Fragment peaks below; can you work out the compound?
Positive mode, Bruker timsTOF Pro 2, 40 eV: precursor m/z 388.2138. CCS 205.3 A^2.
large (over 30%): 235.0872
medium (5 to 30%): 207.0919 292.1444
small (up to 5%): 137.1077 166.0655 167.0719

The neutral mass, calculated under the [M+H]+ assumption, is 388.2138 - 1.0073 = 387.2065 Da.
At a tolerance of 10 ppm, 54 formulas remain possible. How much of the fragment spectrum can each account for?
C12H30FN7O4S +0.3 ppm, 95%
C15H27ClFN9 +0.8 ppm, 90%
C23H25N5O +1.6 ppm, 98%
C11H28F2N9O2P -1.7 ppm, 94%
Fragment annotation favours C23H25N5O, with a +1.6 ppm error and RDBE of 14.
How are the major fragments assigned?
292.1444 C18H18N3O+, loss of C5H8N2
235.0872 C15H11N2O+, loss of C8H15N3
207.0919 C14H11N2+, loss of C9H15N3O
137.1077 C8H13N2+, loss of C15H13N3O
Here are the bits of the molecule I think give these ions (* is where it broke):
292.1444 *CCCNC(=O)c1ccc2c(c1)nc(C)n2-c1ccccc1
235.0872 *C(=O)c1ccc2c(c1)nc(C)n2-c1ccccc1
207.0919 *c1ccc2c(c1)nc(C)n2-c1ccccc1
137.1077 *CCCn1nc(C)cc1C
Hence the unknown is n1c(C)n(-c2ccccc2)c2ccc(C(=O)NCCCn3nc(C)cc3C)cc12, corresponding to C23H25N5O.
